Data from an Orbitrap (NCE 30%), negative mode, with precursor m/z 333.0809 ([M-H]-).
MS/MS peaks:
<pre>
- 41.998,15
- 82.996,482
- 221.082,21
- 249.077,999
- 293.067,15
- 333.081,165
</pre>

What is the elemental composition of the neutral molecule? C18H14N4OS. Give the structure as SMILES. Cc1c(-c2cccc(NC(=O)c3cccs3)c2)nc2ncccn12.
